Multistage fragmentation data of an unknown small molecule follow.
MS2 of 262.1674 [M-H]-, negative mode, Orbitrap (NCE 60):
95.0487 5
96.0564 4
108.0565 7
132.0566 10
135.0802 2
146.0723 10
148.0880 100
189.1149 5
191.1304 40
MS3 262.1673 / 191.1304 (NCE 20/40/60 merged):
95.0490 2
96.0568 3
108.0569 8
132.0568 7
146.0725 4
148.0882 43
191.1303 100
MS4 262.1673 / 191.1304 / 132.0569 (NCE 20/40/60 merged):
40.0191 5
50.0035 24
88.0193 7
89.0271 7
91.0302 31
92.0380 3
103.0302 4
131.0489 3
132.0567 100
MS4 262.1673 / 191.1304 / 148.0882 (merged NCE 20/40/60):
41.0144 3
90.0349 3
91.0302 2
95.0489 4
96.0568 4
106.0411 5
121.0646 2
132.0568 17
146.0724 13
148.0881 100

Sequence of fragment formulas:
C13H20N5O-, minus C3H5NO gives C10H15N4-, minus C3H9N gives C7H6N3-
C13H20N5O-, minus C3H5NO gives C10H15N4-, minus C2H5N gives C8H10N3-
1. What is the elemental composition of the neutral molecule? C13H21N5O
2. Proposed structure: CCNC(=O)N1CC(c2n[nH]c(C)n2)C(C2CC2)C1
